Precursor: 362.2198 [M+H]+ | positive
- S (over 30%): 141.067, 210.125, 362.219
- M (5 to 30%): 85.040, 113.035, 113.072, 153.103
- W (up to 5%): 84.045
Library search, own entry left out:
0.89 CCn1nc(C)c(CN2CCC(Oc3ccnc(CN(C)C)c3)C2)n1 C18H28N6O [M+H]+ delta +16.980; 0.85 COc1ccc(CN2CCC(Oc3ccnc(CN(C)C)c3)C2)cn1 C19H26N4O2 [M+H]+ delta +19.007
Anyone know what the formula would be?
C18H27N5O3
SMILES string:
CN(C)Cc1cc(OC2CCN(CCCN3C(=O)CNC3=O)C2)ccn1
Instrument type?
Bruker timsTOF Pro 2
Which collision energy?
20/40/60 eV combined
Collision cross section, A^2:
186.6
